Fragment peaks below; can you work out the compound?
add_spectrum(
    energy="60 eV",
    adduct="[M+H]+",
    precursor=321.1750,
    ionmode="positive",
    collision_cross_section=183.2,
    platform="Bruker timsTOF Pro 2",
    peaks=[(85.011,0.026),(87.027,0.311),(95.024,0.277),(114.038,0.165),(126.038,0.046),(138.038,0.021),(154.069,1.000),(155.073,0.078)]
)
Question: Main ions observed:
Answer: 154.069 C8H12NS+, 114.038 C5H8NS+, 95.024 C4H3N2O+
Question: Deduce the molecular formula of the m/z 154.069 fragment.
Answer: C8H12NS+
Question: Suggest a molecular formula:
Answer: C16H24N4OS
Question: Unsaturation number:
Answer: 7
Question: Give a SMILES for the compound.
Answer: Cc1nc(C(C)(C)NC(=O)c2cnn(C(C)(C)C)c2)sc1C
